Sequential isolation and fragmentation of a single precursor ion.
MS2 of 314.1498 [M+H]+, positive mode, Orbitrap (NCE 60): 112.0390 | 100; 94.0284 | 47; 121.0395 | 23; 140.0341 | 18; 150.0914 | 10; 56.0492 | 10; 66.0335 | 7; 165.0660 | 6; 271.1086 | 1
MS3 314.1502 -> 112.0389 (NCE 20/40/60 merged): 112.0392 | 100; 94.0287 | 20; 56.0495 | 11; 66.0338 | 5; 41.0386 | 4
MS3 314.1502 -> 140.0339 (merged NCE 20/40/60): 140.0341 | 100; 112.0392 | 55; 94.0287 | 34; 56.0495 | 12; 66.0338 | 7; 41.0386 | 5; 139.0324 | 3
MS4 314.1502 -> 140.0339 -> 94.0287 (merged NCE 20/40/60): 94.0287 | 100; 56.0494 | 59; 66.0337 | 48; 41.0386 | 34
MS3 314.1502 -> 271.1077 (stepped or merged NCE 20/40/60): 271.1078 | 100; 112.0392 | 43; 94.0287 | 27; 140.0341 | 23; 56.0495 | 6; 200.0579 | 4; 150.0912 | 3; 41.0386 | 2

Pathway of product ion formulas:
C17H20N3O3+ -(C2H5N)-> C15H15N2O3+
formula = C17H19N3O3
smiles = COc1cccc(N2CCN(C(=O)c3cccc(=O)[nH]3)CC2)c1
